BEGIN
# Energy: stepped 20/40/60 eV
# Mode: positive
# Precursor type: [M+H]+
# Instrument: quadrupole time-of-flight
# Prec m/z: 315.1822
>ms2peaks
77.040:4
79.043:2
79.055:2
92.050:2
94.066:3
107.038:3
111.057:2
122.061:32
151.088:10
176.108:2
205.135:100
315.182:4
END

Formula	C17H22N4O2
Smiles	c1(OC)cccc(CN2CCC(Oc3ncc(C)cn3)CC2)n1
Name	2-({1-[(6-methoxypyridin-2-yl)methyl]piperidin-4-yl}oxy)-5-methylpyrimidine
